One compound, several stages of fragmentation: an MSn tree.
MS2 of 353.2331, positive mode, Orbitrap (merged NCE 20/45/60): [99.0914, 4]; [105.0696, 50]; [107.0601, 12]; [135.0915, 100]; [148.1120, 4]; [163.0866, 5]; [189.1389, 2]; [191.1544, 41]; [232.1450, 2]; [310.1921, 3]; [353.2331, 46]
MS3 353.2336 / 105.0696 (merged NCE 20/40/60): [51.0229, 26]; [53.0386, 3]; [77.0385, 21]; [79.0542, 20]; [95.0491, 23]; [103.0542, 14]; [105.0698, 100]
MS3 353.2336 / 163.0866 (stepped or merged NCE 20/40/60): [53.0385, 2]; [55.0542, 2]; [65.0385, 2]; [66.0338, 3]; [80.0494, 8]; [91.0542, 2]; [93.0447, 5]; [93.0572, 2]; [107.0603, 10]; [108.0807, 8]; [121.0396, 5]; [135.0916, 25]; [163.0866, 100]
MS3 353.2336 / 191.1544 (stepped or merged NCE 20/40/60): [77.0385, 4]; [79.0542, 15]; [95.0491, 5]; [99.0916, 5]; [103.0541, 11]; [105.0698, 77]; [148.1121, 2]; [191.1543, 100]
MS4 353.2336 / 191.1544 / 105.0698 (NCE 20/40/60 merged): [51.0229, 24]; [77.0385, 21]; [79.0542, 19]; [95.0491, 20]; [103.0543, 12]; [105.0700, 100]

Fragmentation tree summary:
C21H29N4O+, minus C13H20N4O gives C8H9+
C21H29N4O+, minus C12H18N2 gives C9H11N2O+
C21H29N4O+, minus C9H10N2O gives C12H19N2+, minus C4H10N2 gives C8H9+
1. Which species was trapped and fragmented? [M+H]+
2. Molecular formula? C21H28N4O
3. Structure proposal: C1CCc2c(CC(=O)N3CCN(CCc4ccccc4)CC3)cnn2C1
